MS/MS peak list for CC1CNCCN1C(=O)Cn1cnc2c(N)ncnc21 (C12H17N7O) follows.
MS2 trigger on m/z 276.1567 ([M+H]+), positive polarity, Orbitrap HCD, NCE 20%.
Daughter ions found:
101.107 = 13 C5H13N2+ / 176.057 = 14 C7H6N5O+ / 276.157 = 100 C12H18N7O+
